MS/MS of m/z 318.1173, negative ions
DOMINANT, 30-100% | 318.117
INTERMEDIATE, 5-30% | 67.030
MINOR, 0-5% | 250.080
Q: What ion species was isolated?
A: [M-H]-
Q: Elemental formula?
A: C15H15F2N5O
Q: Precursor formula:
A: C15H14F2N5O-
Q: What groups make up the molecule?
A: amide, benzene ring, imidazole, pyrazole
Q: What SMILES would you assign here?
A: CN(CCn1cccn1)C(=O)c1cccc2[nH]c(C(F)F)nc12
Q: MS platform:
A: Orbitrap ID-X
Q: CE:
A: 20% (normalized)
